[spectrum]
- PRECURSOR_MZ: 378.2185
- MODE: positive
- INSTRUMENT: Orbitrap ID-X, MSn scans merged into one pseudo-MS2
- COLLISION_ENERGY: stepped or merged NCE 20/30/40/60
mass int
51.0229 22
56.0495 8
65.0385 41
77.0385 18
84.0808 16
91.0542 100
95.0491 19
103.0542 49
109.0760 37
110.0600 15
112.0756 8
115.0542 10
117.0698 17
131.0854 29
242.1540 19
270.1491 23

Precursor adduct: [M+H]+. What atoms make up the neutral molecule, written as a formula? C23H27N3O2. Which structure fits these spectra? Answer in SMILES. Cc1ccc(NC(=O)C2CCCN(C(=O)C3(c4ccccc4)CCC3)C2)nc1.
